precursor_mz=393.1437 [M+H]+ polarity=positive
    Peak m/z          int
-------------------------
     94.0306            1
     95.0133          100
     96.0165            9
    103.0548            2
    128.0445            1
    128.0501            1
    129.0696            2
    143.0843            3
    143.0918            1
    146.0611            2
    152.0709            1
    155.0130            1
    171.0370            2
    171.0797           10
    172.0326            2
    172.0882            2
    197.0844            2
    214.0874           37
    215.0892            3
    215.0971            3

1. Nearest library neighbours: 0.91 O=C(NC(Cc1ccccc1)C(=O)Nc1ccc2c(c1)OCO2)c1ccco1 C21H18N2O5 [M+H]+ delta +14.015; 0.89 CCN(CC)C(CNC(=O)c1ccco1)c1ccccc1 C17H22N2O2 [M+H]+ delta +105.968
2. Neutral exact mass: 392.1372
3. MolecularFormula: C22H20N2O5
4. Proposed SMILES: O=C(NC(Cc1ccccc1)C(=O)Nc1ccc2c(c1)OCCO2)c1ccco1
5. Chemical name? (2S)-N-(2,3-dihydro-1,4-benzodioxin-6-yl)-2-[(furan-2-yl)formamido]-3-phenylpropanamide
6. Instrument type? Bruker timsTOF Pro 2
7. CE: 40 eV
8. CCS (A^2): 254.2
